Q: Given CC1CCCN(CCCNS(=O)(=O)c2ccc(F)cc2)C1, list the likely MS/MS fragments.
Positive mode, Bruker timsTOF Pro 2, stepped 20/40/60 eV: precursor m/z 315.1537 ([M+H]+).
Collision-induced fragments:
| mass/charge | Relative | annotation |
| ----- | ----- | ----- |
| 75.0230 | 3 | C6H3+ |
| 95.0293 | 32 | C6H4F+ |
| 98.0966 | 2 | C6H12N+ |
| 100.1123 | 4 | C6H14N+ |
| 112.1124 | 30 | C7H14N+ |
| 123.0353 | 2 |  |
| 124.1125 | 3 | C8H14N+ |
| 140.1436 | 4 | C9H18N+ |
| 158.9915 | 29 | C6H4FO2S+ |
| 188.0179 | 8 | C7H7FNO2S+ |
| 216.0489 | 3 | C9H11FNO2S+ |
| 315.1547 | 100 | C15H24FN2O2S+ |
Ion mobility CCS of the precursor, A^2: 169.4
